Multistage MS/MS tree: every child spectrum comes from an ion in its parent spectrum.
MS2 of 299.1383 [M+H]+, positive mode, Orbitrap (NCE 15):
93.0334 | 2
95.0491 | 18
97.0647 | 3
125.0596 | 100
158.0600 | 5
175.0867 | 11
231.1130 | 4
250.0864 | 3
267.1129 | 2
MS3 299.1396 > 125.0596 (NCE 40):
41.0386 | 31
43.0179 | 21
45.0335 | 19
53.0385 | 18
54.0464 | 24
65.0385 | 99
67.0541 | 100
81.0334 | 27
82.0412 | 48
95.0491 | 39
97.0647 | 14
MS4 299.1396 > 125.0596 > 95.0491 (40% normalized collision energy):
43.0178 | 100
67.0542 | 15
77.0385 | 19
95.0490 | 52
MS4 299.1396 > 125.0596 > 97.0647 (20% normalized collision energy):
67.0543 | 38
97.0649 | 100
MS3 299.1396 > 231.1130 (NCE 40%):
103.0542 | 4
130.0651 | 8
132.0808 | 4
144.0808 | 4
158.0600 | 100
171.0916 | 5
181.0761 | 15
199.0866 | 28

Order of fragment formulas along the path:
C17H19N2O3+ -(C10H10N2O)-> C7H9O2+ -(CH2O)-> C6H7O+
C17H19N2O3+ -(C10H10N2O)-> C7H9O2+ -(CO)-> C6H9O+
C17H19N2O3+ -(C4H4O)-> C13H15N2O2+
Q: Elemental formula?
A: C17H18N2O3
Q: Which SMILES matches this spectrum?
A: COCC(NC(=O)c1cc2cccc(C)c2[nH]1)c1ccco1
